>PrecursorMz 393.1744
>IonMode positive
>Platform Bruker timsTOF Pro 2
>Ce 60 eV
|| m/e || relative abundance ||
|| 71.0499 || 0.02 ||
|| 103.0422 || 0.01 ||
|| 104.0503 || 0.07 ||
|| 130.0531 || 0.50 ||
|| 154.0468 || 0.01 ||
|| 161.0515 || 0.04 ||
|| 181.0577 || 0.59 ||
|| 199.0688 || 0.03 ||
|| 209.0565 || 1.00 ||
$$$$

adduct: [M+H]+
formula: C19H22F2N4O3
smiles: Cn1c(C(F)F)nc2cc(C(=O)N3CCN(C(=O)C4CCCO4)CC3)ccc21
